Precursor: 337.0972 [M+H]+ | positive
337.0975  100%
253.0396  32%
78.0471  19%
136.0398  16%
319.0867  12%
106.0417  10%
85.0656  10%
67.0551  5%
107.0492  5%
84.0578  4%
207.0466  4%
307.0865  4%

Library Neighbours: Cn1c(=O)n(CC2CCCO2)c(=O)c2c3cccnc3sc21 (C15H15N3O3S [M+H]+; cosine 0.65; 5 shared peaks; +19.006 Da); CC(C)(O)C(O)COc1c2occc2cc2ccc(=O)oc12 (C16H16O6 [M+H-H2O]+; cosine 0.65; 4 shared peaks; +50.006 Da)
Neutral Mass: 336.0892
Candidate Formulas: C15H22Cl2O4 (+1.2 ppm), C11H23ClFO6P (-1.7 ppm), C14H16N4O4S (+2.1 ppm), C19H13FN2O3 (-3.3 ppm), C10H20F3N2O3PS (+4.4 ppm); 94 CHNOPSFCl formulas within 10 ppm
Formula: C14H16N4O4S
Fragments: 253.0396 C9H9N4O3S+, 136.0398 C7H6NO2+, 78.0471 C6H6+
Groups: nitro, thioether, benzene ring
Smiles: O=c1[nH]nc(SCc2ccc([N+](=O)[O-])cc2)n1CC1CCCO1
Instrument: Bruker timsTOF Pro 2
Collision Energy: 20/40/60 eV combined
Ccs: 173.5
